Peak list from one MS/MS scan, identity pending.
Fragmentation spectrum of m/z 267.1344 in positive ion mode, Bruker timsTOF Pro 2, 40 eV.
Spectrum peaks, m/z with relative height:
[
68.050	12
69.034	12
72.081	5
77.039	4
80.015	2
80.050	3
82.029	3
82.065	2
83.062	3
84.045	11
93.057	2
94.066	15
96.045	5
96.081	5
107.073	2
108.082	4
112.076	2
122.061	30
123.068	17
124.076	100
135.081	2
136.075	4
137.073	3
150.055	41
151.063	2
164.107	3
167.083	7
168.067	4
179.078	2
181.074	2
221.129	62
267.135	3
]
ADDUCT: [M+H]+
FRAGMENTS: 221.129 C12H17N2O2+, 150.055 C8H8NO2+, 124.076 C7H10NO+, 123.068 C7H9NO+, 122.061 C7H8NO+, 94.066 C6H8N+, 69.034 C4H5O+, 68.050 C4H6N+
NEUTRAL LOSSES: CH2O2 (formic acid (or H2O + CO)) to 221.129
FORMULA: C13H18N2O4
RDBE: 6
SMILES: C1CC1c1nc(C)c(C(=O)NC(C(=O)O)C(C)C)o1
